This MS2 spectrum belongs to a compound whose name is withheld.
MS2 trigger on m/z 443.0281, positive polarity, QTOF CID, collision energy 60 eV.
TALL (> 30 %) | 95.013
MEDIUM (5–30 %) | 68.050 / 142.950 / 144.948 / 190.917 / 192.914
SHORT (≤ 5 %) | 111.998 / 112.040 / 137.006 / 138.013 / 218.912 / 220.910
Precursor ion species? [M+H]+. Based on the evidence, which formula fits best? C17H19BrN2O5S. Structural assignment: CCOc1ccc(Br)cc1S(=O)(=O)N1CCN(C(=O)c2ccco2)CC1.
